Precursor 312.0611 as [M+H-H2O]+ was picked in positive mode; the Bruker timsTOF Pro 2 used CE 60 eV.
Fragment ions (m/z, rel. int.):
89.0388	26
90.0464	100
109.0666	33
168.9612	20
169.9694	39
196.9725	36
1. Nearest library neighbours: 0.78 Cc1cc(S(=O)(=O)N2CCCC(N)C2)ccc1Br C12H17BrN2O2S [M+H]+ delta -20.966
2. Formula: C14H20BrNO3
3. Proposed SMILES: COCCC(C)(O)CNC(=O)c1ccc(Br)c(C)c1
